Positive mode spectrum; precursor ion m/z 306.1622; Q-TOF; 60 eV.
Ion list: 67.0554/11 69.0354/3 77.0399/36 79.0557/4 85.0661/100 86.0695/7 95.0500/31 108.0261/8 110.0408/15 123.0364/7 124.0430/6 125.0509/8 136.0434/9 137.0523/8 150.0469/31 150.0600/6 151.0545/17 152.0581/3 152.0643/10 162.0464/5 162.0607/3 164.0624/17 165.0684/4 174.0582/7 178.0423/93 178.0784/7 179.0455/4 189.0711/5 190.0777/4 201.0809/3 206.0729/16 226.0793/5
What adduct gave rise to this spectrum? [M+H]+. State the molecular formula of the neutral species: C16H20FN3O2. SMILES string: CCn1c(NC(=O)C2(CCOC)CC2)nc2cc(F)ccc21.
